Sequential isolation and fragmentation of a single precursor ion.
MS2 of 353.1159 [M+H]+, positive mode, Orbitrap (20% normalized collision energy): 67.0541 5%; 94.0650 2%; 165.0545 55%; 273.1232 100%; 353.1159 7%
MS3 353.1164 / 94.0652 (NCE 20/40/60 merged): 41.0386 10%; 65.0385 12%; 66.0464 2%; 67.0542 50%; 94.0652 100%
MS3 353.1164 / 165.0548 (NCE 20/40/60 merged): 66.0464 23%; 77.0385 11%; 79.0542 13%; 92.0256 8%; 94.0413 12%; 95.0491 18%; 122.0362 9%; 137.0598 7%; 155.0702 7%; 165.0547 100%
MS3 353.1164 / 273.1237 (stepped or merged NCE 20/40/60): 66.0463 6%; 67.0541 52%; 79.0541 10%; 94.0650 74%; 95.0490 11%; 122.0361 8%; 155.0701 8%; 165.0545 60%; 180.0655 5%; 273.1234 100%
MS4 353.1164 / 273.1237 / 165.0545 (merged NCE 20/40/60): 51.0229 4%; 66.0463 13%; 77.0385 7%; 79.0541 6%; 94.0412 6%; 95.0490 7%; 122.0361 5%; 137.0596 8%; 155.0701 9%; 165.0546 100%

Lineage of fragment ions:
C16H21N2O5S+, minus CH4O2S gives C15H17N2O3+
Formula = C16H20N2O5S
Smiles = COc1ccc(-c2nc(C3(S(C)(=O)=O)CCCC3)no2)cc1OC
